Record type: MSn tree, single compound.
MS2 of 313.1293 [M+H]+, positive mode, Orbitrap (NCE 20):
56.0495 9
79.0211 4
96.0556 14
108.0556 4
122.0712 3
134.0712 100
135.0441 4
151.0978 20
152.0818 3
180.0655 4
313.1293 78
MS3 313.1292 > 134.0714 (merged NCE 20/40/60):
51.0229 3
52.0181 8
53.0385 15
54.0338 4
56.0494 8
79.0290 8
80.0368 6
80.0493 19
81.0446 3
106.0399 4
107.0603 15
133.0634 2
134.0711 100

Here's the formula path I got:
C16H17N4O3+ -(C9H9NO3)-> C7H8N3+
FORMULA	C16H16N4O3
SMILES	O=C(Cc1ccc2c(c1)OCO2)N1CC(Nc2ccncn2)C1
